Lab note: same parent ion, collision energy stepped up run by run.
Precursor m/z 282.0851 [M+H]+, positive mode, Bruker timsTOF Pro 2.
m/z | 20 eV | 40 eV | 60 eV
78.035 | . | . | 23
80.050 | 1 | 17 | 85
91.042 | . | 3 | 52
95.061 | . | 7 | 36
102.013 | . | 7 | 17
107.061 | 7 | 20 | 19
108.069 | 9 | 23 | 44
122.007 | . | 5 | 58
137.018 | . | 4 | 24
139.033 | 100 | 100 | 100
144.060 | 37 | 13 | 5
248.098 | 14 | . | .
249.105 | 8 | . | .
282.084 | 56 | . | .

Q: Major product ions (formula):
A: 144.060 C5H10N3S+, 139.033 C6H7N2S+, 137.018 C6H5N2S+, 122.007 C6H4NS+, 108.069 C6H8N2+, 107.061 C6H7N2+, 102.013 C2H4N3S+, 95.061 C5H7N2+
Q: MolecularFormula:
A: C11H15N5S2
Q: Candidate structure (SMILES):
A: CCCNc1nnc(SCc2cccc(N)n2)s1
Q: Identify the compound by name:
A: 6-({[5-(propylamino)-1,3,4-thiadiazol-2-yl]sulfanyl}methyl)pyridin-2-amine
